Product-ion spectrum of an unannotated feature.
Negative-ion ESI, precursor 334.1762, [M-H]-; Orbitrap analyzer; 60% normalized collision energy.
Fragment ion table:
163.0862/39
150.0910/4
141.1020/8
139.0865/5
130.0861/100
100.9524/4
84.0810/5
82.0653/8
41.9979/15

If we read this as [M-H]-, the neutral should be 334.1762 + 1.0073 = 335.1835 Da.
Elemental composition C17H25N3O4 (-3.1 ppm, RDBE 7), picked from 13 formulas within 5 ppm.
Breaking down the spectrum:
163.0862 C9H11N2O-, loss of C8H13NO3
130.0861 C6H12NO2-, loss of C11H12N2O2
84.0810 C5H10N-, loss of C12H14N2O4
82.0653 C5H8N-, loss of C12H16N2O4
41.9979 CNO-, loss of C16H24N2O3; cyanate
Portions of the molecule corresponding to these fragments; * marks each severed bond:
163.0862 *n1nc2c(cc1=O)CCCCC2
130.0861 *NC(CC(C)C)C(=O)O
84.0810 *NC(*)CC(C)C
82.0653 *NC(*)CC(C)C
The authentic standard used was 4-Methyl-2-(2-(3-oxo-2H,3H,5H,6H,7H,8H,9H-cyclohepta(C)pyridazin-2-YL)acetamido)pentanoic acid, C17H25N3O4, SMILES CC(C)CC(NC(=O)Cn1nc2c(cc1=O)CCCCC2)C(=O)O.
